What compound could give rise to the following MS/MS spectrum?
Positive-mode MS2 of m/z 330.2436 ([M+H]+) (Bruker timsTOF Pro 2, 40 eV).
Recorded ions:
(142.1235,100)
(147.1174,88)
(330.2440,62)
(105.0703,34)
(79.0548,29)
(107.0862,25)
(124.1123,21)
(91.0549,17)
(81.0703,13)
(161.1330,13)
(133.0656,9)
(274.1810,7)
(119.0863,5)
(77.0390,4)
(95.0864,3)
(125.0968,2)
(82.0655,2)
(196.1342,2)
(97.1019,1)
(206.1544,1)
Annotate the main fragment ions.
147.1174 C11H15+; 142.1235 C8H16NO+; 107.0862 C8H11+; 105.0703 C8H9+; 79.0548 C6H7+
Assign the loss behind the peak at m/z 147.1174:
C10H17NO2
Can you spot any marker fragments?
91.0549 = benzyl/tropylium
What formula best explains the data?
C21H31NO2
Detected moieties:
amide, alcohol, benzene ring, piperidine, pyrrolidine
Canonical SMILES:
c1cc(CC(C)C)ccc1CCC(=O)N1C2CCC1CC(CO)C2
